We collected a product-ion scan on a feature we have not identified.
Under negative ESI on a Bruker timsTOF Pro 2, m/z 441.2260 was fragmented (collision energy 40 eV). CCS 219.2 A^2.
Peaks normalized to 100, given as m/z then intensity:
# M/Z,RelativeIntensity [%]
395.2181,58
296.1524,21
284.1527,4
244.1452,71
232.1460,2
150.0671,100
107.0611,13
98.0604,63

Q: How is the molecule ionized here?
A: [M+HCOO]-
Q: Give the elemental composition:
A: C21H28N6O2
Q: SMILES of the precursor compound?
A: C1CC1(C)C(=O)NCC1CN(C(=O)c2cnn(C3CC3)c2)CC1c1cncn1C
